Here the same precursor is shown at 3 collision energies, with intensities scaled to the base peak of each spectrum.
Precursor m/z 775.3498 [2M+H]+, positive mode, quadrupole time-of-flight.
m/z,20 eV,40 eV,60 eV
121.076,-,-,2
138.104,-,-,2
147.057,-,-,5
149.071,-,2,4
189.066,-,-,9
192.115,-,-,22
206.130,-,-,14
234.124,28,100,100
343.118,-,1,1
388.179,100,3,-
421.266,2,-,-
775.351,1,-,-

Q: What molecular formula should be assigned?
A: C19H22FN5O3
Q: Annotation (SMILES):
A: CCN1C(=O)CCC(C(=O)Nc2ccc(F)c(C(N)=O)c2)C1c1cnn(C)c1
